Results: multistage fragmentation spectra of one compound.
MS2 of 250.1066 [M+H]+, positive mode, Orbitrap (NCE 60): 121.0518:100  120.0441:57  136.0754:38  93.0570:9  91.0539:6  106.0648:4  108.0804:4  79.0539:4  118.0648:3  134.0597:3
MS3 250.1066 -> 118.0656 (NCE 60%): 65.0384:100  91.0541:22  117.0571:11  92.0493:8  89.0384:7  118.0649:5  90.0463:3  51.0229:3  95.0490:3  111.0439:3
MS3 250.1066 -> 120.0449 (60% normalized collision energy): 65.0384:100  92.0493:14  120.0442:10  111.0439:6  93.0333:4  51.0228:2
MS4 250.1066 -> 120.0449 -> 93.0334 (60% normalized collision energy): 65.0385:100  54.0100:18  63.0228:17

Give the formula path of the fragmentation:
C13H16NO4+ -(C5H8O4)-> C8H8N+
C13H16NO4+ -(C6H10O3)-> C7H6NO+ -(CHN)-> C6H5O+
formula	C13H15NO4
smiles	COc1ccccc1N1CC(C(=O)O)CCC1=O
